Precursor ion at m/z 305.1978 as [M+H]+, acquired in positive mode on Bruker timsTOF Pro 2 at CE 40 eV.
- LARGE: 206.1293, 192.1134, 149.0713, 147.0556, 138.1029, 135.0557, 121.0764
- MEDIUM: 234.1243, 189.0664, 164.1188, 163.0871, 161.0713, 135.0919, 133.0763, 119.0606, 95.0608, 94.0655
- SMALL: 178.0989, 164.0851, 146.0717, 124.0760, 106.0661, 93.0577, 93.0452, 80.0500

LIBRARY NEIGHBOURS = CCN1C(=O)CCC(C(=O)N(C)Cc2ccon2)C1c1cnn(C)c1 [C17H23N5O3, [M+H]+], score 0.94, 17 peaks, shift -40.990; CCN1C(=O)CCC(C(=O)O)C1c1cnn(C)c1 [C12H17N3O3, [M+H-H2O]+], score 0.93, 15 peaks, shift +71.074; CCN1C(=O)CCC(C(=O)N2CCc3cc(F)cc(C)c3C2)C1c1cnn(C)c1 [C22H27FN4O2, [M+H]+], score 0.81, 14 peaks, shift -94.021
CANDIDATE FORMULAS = C13H25FN4O3 (-1.8 ppm), C16H24N4O2 (+2.0 ppm), C15H29ClN2O2 (-4.1 ppm), C15H28O6 (+6.4 ppm), C9H21FN10O (+7.0 ppm); 12 CHNOPSFCl formulas within 10 ppm
FORMULA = C16H24N4O2
SMILES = C=C(C)CNC(=O)C1CCC(=O)N(CC)C1c1cnn(C)c1
